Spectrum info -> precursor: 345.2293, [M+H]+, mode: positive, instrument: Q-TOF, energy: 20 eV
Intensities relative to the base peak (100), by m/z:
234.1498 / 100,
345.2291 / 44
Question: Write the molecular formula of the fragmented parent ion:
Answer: C19H29N4O2+
Question: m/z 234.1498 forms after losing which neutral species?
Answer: C5H9N3
Question: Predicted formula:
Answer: C19H28N4O2
Question: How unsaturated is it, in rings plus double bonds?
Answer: 8
Question: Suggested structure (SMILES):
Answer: c1(C)nnc(CN2CC(COc3ccccc3)OC(C)(C)C2)n1CC
